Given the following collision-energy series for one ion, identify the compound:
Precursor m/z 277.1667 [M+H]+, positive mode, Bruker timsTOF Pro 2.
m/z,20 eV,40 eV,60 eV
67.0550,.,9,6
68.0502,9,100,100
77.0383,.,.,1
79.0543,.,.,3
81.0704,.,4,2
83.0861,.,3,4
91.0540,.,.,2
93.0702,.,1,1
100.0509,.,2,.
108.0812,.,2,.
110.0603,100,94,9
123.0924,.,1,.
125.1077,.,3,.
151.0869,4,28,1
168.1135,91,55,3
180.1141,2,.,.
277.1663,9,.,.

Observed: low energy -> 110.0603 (C6H8NO+) base peak; high energy -> 68.0502 (C4H6N+) base peak.
Question: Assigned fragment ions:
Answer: 168.1135 C8H14N3O+, 151.0869 C8H11N2O+, 110.0603 C6H8NO+, 68.0502 C4H6N+
Question: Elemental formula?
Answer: C14H20N4O2
Question: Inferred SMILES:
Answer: Cc1noc(C)c1CNc1nnc(CC2CCCC2)o1
